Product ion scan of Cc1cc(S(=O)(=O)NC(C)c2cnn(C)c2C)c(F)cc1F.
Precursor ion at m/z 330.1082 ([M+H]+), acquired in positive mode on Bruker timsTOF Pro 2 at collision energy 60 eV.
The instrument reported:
123.093 -> I=100 | 127.036 -> I=86 C7H5F2+ | 124.089 -> I=29 | 143.032 -> I=23 | 97.077 -> I=20 C5H9N2+ | 101.021 -> I=19 | 115.036 -> I=19 C6H5F2+ | 107.030 -> I=16 | 82.066 -> I=11 | 80.050 -> I=11 | 95.031 -> I=10 | 93.046 -> I=8 | 107.061 -> I=8 | 108.069 -> I=8 | 95.062 -> I=6 | 81.058 -> I=5 | 94.066 -> I=4 | 155.043 -> I=3 | 77.039 -> I=3 C6H5+ | 96.081 -> I=3
CCS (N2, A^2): 175.4
